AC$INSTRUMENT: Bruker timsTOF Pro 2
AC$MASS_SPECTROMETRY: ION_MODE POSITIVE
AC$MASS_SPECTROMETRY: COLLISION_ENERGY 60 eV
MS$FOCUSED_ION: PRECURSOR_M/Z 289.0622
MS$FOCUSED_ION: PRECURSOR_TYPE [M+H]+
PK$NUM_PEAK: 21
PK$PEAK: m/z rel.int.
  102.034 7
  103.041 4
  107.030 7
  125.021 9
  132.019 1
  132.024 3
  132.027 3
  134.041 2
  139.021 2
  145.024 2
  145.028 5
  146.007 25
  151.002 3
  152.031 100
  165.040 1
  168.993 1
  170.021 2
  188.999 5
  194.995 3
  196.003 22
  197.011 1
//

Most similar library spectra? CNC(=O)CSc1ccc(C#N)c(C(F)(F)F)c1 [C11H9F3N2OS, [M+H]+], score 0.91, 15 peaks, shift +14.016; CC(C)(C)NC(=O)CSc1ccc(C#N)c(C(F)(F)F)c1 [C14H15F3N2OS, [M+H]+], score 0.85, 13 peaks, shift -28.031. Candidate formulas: C16H13ClO3 (-1.4 ppm), C12H11F3N2OS (+1.8 ppm), C8H13N6O2PS (-3.2 ppm), C9H13ClN6OS (-3.8 ppm), C13H14ClFO4 (-5.4 ppm); 58 CHNOPSFCl formulas within 10 ppm. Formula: C12H11F3N2OS. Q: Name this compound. 2-{[4-cyano-3-(trifluoromethyl)phenyl]sulfanyl}-N-ethylacetamide. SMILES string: CCNC(=O)CSc1ccc(C#N)c(C(F)(F)F)c1.
